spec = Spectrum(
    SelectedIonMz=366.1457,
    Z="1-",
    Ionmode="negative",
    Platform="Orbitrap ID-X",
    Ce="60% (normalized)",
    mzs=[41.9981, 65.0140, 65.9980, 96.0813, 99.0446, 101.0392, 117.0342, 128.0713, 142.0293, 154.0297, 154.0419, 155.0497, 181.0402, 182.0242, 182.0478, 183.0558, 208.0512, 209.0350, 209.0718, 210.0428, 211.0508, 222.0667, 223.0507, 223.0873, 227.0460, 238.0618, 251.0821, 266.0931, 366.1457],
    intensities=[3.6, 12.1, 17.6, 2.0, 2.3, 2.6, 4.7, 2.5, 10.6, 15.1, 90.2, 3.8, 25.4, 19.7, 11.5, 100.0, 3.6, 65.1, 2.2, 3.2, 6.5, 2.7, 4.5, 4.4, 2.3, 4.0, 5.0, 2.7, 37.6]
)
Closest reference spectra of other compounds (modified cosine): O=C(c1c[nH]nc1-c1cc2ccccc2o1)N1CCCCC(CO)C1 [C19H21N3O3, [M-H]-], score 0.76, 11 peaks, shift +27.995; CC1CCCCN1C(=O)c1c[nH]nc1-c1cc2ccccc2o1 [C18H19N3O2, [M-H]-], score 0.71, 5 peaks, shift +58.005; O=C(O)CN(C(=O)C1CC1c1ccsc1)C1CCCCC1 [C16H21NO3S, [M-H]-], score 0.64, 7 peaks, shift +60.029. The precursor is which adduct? [M-H]-. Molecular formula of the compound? C20H21N3O4. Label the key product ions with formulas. 209.0350 C12H5N2O2-, 183.0558 C11H7N2O-, 181.0402 C11H5N2O-. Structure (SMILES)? O=C(c1cn[nH]c1-c1cc2ccccc2o1)N1CCOC2(CCCOC2)C1.
